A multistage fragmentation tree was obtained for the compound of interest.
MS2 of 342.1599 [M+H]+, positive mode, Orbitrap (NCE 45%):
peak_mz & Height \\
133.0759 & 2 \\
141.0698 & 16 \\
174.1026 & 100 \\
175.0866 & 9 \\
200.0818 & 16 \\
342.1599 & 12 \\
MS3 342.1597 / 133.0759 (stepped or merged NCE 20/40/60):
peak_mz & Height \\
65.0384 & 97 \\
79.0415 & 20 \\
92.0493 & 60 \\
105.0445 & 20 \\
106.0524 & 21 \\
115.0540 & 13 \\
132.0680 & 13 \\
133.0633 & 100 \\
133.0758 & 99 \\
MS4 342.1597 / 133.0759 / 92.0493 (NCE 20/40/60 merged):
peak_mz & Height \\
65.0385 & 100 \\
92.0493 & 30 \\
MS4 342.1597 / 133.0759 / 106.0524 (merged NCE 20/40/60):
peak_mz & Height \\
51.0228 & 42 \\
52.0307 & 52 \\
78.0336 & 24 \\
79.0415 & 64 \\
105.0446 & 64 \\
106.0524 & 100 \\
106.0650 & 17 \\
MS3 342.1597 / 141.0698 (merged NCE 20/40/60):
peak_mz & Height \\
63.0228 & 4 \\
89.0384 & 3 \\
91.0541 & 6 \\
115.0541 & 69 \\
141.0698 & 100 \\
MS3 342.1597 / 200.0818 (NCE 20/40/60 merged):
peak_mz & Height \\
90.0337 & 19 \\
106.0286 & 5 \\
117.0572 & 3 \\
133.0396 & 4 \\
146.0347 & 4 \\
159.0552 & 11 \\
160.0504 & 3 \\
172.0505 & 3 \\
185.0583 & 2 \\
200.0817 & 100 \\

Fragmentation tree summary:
C22H20N3O+, minus C11H11N3O gives C11H9+
C22H20N3O+, minus C11H10 gives C11H10N3O+
formula	C22H19N3O
smiles	Cc1nc2ccc(NC(=O)Cc3cccc4ccccc34)cc2nc1C
